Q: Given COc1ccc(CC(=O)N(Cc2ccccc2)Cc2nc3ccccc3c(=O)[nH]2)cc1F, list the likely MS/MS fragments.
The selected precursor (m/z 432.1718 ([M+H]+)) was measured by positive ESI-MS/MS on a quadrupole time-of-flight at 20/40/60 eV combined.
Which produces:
• 91.054 → 100.0 C7H7+
• 120.081 → 3.7 C8H10N+
• 139.056 → 21.9 C8H8FO+
• 147.056 → 16.0 C8H7N2O+
• 174.067 → 4.1
• 176.082 → 2.3 C9H10N3O+
• 266.129 → 59.1
• 432.172 → 47.5 C25H23FN3O3+
